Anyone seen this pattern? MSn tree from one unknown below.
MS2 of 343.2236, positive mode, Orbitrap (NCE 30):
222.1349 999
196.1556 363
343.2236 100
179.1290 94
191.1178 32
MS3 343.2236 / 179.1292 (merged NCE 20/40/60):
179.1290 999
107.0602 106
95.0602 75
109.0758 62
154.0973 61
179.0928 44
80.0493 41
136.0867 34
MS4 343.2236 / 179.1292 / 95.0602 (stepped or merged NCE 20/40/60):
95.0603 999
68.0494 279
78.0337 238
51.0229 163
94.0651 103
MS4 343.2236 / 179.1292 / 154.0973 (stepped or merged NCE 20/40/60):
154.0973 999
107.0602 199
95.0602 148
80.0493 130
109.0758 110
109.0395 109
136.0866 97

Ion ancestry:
C18H27N6O+, minus C9H12N2O gives C9H15N4+, minus C4H8N2 gives C5H7N2+
The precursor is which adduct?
[M+H]+
Elemental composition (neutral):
C18H26N6O
Structure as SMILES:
Cc1cc(N(C)C)nc(NCCNC(=O)Nc2ccc(C)c(C)c2)n1
